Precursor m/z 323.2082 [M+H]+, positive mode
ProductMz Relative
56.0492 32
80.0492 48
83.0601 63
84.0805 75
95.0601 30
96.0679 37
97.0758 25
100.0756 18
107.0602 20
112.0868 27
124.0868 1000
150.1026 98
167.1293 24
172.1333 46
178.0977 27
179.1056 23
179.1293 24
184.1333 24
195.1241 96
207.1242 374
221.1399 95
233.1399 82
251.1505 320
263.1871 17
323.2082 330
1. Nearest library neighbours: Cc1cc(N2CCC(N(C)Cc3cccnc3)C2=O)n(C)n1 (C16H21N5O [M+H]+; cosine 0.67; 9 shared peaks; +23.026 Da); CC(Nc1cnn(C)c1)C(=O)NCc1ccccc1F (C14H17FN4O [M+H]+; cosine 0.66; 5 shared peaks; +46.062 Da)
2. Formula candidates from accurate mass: C16H26N4O3 (+1.3 ppm), C13H27FN4O4 (-2.2 ppm), C16H34O2S2 (+2.8 ppm), C11H27ClN8O (+4.0 ppm); 9 CHNOPSFCl formulas within 5 ppm
3. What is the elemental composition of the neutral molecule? C16H26N4O3
4. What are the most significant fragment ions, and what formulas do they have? 251.1505 C12H19N4O2+; 233.1399 C12H17N4O+; 221.1399 C11H17N4O+; 207.1242 C10H15N4O+; 195.1241 C9H15N4O+; 150.1026 C8H12N3+; 124.0868 C6H10N3+; 84.0805 C5H10N+
5. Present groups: lactam; alcohol; tertiary amine; morpholine; pyrazole
6. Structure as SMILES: Cc1cc(N2CCC(N3CC(CO)OC(C)(C)C3)C2=O)n(C)n1
7. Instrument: Orbitrap ID-X
8. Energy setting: NCE 20/30/60 merged
